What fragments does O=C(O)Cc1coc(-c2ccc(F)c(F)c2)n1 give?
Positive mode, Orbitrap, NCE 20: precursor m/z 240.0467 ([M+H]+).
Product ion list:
# BIG PEAKS (30-100%)
194.0409
# MID-SIZE PEAKS (5-30%)
212.0515	166.0461	240.0463	139.0353
